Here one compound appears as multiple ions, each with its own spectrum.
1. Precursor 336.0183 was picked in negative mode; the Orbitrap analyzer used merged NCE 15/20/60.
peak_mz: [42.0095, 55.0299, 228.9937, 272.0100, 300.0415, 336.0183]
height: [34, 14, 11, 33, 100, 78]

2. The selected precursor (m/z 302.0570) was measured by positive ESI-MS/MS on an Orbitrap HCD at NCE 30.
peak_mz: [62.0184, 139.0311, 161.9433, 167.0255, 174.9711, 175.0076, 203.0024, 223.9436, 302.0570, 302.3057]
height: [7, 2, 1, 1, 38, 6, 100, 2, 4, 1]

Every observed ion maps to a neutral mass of 301.0489 from 336.0183 as [M+Cl]-, 301.0497 from 302.0570 as [M+H]+.
1. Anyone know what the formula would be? C11H13Cl2N5O
2. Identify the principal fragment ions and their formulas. from the [M+Cl]- precursor, 300.0415 C11H12Cl2N5O-; 272.0100 C9H8Cl2N5O-
3. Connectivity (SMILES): CCOc1c(Cl)cc(Cl)cc1CNc1nnnn1C
